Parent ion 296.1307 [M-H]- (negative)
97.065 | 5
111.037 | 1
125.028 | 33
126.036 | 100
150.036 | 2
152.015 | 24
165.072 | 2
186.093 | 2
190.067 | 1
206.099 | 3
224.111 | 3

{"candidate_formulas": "C15H20FNO4 (+1.1 ppm), C13H22F3NOS (+1.9 ppm), C10H24ClN5OS (-3.5 ppm), C16H21F2NS (+5.7 ppm), C12H20N5O2P (+8.5 ppm); 25 CHNOPSFCl formulas within 10 ppm", "formula": "C15H20FNO4", "groups": "carboxylic acid, amide, benzene ring, aryl fluoride", "smiles": "CCOc1cc(F)ccc1NC(=O)CC(C)(C)CC(=O)O", "instrument": "Bruker timsTOF Pro 2", "collision_energy": "40 eV", "ccs": "167.4"}
